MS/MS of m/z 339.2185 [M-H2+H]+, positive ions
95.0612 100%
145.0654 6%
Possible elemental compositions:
C20H28N4O (+1.7 ppm), C12H32N6O3S (+3.6 ppm), C20H33FOS (+9.6 ppm); 21 CHNOPSFCl formulas within 10 ppm
Identify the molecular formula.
C20H28N4O
Precursor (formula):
C20H27N4O+
Which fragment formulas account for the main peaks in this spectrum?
145.0654 C10H9O+, 95.0612 C5H7N2+
Proposed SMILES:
Cc1cccc(CCC(=O)N2CCCN(Cc3cnn(C)c3)CC2)c1
Library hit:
1-{4-[(1-methyl-1H-pyrazol-4-yl)methyl]-1,4-diazepan-1-yl}-3-(3-methylphenyl)propan-1-one
Which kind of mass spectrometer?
Bruker timsTOF Pro 2
CE:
40 eV
Collision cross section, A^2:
190.3
